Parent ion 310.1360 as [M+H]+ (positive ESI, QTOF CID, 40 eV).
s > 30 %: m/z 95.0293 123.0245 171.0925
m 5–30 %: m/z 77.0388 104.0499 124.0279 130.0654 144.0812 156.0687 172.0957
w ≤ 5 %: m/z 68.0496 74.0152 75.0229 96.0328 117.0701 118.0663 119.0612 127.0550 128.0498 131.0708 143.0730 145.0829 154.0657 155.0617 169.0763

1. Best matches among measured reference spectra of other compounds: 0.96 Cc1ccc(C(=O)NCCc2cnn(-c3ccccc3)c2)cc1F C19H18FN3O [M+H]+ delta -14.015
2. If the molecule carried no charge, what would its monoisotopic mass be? 309.1277
3. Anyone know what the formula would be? C18H16FN3O
4. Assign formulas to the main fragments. 130.0654 C9H8N+; 123.0245 C7H4FO+; 104.0499 C7H6N+; 95.0293 C6H4F+; 77.0388 C6H5+
5. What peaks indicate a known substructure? 77.0388 = phenyl
6. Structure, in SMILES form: O=C(NCCc1cnn(-c2ccccc2)c1)c1cccc(F)c1
